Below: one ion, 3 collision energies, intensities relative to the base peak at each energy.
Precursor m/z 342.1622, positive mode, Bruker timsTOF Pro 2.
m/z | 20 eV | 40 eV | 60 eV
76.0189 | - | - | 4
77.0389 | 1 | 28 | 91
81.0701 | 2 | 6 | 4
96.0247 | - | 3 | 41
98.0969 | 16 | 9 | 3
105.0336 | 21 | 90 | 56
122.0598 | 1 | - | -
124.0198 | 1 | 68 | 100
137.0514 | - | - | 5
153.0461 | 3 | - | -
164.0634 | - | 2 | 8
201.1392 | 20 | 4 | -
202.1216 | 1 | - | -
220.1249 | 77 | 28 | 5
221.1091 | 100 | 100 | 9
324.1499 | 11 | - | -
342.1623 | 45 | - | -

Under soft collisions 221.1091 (C12H14FN2O+) leads; under hard collisions 124.0198 (C6H3FNO+) leads.
{"adduct": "[M+H]+", "fragments": "324.1499 C19H19FN3O+, 221.1091 C12H14FN2O+, 220.1249 C12H15FN3+, 201.1392 C13H17N2+, 124.0198 C6H3FNO+, 105.0336 C7H5O+, 98.0969 C6H12N+, 96.0247 C5H3FN+", "formula": "C19H20FN3O2", "smiles": "O=C(NCC1CCCCN1C(=O)c1ccncc1F)c1ccccc1"}
